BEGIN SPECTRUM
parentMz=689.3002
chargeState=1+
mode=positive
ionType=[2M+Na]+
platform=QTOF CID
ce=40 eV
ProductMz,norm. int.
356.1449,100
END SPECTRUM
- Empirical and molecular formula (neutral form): C16H22F3NO3
